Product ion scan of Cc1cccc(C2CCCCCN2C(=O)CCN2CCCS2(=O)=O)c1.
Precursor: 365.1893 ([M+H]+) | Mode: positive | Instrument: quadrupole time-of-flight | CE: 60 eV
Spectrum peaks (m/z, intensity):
70.066: 16 "C4H8N+"; 77.039: 6 "C6H5+"; 79.054: 8 "C6H7+"; 81.070: 5 "C6H9+"
91.055: 13 "C7H7+"; 103.054: 5 "C8H7+"; 105.070: 91 "C8H9+"; 116.062: 6 "C9H8+"
131.086: 32 "C10H11+"; 134.027: 100 "C4H8NO2S+"
CCS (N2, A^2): 184.6
